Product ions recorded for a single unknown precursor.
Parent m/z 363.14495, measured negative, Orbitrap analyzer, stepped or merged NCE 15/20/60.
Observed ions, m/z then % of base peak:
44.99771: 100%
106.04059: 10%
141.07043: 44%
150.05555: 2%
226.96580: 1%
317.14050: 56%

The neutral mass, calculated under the [M+HCOO]- assumption, is 363.14495 - 44.9982 = 318.1467 Da.
Within 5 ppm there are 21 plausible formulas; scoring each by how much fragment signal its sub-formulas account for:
C19H26S2 -2.7 ppm, 94%
C9H16F2N10O -2.9 ppm, 99%
C19H18N4O -4.1 ppm, 99%
Equal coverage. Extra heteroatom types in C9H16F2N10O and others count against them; C19H18N4O stands (-4.1 ppm, RDBE 13).
Can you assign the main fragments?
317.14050 C19H17N4O-, loss of formic acid from the adduct (CH2O2)
141.07043 C11H9-, loss of C9H10N4O3
106.04059 C5H4N3-, loss of C15H15NO3
Proposed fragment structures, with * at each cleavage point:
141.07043 *Cc1cccc2ccccc12
106.04059 *n1ccn2nccc12
Conclusion: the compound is O=C(Cc1cccc2ccccc12)NCCn1ccn2nccc12, formula C19H18N4O.
